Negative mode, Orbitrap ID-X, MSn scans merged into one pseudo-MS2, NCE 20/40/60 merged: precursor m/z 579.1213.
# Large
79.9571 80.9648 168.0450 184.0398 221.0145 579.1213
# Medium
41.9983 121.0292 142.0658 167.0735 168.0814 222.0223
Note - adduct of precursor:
[M-H]-
What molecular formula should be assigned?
C32H24N2O7S
Any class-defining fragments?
79.9571 = SO3 radical anion, 41.9983 = cyanate
Output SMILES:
COC(=O)c1ccc(C(=O)Nc2ccc(-c3ccc(C(=O)Nc4cccc5cccc(S(=O)(=O)O)c45)cc3)cc2)cc1
What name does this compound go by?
DRI-C21045
